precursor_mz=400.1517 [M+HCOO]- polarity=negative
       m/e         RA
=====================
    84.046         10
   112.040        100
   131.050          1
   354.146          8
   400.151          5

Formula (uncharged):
C19H21N3O4
Formula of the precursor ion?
C20H22N3O6-
Fragment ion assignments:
354.146 C19H20N3O4-, 112.040 C5H6NO2-, 84.046 C4H6NO-
Which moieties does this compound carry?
amide, lactam, benzene ring, furan
Structure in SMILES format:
CNC(=O)C1CC(=O)N(C2CN(C(=O)c3cc4cccc(C)c4o3)C2)C1
Which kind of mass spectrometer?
Bruker timsTOF Pro 2
Energy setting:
20/40/60 eV combined
Collision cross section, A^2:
199.3
